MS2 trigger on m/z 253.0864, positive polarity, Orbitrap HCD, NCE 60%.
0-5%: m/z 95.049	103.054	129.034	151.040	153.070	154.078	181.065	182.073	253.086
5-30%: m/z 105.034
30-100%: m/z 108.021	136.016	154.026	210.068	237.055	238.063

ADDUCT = [M+H]+
NEUTRAL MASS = 252.0786
CANDIDATE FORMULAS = C11H15F3OS (-1.8 ppm), C16H12O3 (+1.9 ppm), C10H18Cl2N2O (-2.0 ppm), C14H14F2S (+2.8 ppm); 12 CHNOPSFCl formulas within 5 ppm
FORMULA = C16H12O3
PRECURSOR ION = C16H13O3+
SMILES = COc1cccc2oc(-c3ccccc3)cc(=O)c12
NAME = 5-Methoxyflavone
